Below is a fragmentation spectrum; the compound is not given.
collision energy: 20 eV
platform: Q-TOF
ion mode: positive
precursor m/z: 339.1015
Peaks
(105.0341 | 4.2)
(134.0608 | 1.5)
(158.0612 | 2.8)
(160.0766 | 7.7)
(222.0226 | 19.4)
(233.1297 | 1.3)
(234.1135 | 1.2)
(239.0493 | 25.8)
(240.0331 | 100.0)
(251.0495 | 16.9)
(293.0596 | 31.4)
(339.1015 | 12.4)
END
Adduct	[M+H]+
Fragments	293.0596 C13H13N2O4S+; 251.0495 C11H11N2O3S+; 239.0493 C10H11N2O3S+; 222.0226 C10H8NO3S+; 160.0766 C10H10NO+
Formula	C15H18N2O5S
Groups	ester; sulfonamide; benzene ring
Smiles	CCOC(=O)CCNS(=O)(=O)c1nc(C)oc1-c1ccccc1
